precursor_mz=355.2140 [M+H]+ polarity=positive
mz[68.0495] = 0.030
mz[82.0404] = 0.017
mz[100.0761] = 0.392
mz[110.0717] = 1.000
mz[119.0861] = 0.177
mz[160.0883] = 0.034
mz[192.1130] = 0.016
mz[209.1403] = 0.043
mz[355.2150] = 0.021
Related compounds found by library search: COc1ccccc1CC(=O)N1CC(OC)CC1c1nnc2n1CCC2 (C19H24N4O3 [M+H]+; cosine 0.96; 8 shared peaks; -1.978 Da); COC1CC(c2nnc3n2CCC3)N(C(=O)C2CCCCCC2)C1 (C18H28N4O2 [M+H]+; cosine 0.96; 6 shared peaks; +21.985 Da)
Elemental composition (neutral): C20H26N4O2
Formula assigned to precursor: C20H27N4O2+
Groups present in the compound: amide, methoxy, benzene ring, pyrrolidine
Please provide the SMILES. COC1CC(c2nnc3n2CCC3)N(C(=O)Cc2cc(C)ccc2C)C1
MS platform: Bruker timsTOF Pro 2
Which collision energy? 40 eV
CCS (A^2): 185.9
